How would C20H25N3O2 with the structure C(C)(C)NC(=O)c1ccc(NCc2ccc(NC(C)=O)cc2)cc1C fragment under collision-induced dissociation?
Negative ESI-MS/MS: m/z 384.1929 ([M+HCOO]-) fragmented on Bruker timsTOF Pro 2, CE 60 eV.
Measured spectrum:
strong (>30%): 106.0661
medium (5-30%): 191.1172 192.1181
weak (<5%): 192.1208
